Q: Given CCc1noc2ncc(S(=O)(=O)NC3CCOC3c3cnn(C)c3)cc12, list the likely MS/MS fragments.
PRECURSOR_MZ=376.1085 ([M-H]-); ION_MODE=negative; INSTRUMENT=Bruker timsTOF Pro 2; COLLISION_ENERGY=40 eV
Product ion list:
strong [above 30% of base peak]:
146.049,118.018,181.979,145.040
medium [5-30%]:
207.982,118.055,94.029,346.099,211.019,172.051,134.013
weak [below 5%]:
240.102,273.100,200.080,236.013,225.079
